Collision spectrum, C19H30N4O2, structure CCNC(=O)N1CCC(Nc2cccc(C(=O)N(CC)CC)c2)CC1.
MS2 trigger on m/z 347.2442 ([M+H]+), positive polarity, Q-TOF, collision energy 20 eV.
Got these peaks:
347.245  100% (C19H31N4O2+)
274.156  57% (C15H20N3O2+)
193.135  48% (C11H17N2O+)
229.098  40% (C13H13N2O2+)
276.208  31% (C16H26N3O+)
231.114  28% (C13H15N2O2+)
302.188  21% (C17H24N3O2+)
155.119  20% (C8H15N2O+)
CCS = 180.7
